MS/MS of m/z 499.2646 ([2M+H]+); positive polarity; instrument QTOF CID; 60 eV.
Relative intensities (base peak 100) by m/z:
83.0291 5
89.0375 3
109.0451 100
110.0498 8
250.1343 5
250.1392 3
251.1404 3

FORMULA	C13H16FN3O
FRAGMENTS	109.0451 C7H6F+; 89.0375 C7H5+
SMILES	c1cc(F)ccc1CNc1nnc(C(C)(C)C)o1
NAME	5-tert-butyl-N-[(4-fluorophenyl)methyl]-1,3,4-oxadiazol-2-amine
